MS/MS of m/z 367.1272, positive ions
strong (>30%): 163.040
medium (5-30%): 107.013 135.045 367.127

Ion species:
[M+H]+
Neutral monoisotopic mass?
366.1191
Give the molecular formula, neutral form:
C18H17F3N2O3
Write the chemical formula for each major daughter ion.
163.040 C9H7O3+
Any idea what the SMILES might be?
CN(C)c1ccc(C(F)(F)F)cc1NC(=O)c1ccc2c(c1)OCCO2
Name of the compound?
N-[2-(dimethylamino)-5-(trifluoromethyl)phenyl]-2,3-dihydro-1,4-benzodioxine-6-carboxamide
Instrument:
Bruker timsTOF Pro 2
Energy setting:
stepped 20/40/60 eV
Collision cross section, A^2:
184.5
